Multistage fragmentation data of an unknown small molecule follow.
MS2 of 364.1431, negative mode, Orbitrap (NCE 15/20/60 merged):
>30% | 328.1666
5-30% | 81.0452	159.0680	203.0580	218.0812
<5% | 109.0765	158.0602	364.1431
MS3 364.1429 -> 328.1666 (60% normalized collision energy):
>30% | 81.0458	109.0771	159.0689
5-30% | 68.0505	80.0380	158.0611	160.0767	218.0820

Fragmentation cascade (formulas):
C18H23ClN3O3- -(ClH)-> C18H22N3O3-
Question: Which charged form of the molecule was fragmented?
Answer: [M+Cl]-
Question: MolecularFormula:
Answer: C18H23N3O3
Question: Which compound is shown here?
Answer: methyl 4-(1-ethyl-3-methyl-1H-pyrazol-4-yl)-2-methyl-5-oxo-1,4,5,6,7,8-hexahydro-3-quinolinecarboxylate
Question: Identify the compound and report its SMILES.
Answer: CCn1cc(C2C(C(=O)OC)=C(C)NC3=C2C(=O)CCC3)c(C)n1
